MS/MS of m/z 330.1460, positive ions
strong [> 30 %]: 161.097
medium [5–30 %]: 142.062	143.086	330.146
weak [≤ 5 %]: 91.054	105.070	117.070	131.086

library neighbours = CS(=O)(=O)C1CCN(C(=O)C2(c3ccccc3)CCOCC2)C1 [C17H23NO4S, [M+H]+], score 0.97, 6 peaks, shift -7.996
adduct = [M+H]+
neutral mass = 329.1376
candidate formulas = C17H19N3O4 (+3.5 ppm), C13H23F3NO3P (+6.0 ppm), C17H22ClF2NO (+8.9 ppm), C16H22F2NO2P (+9.4 ppm); 46 CHNOPSFCl formulas within 10 ppm
formula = C17H19N3O4
precursor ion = C17H20N3O4+
groups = carboxylic acid, amide, benzene ring, pyrazole
smiles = O=C(O)Cn1ccc(NC(=O)C2(c3ccccc3)CCOCC2)n1
instrument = Bruker timsTOF Pro 2
collision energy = 20 eV
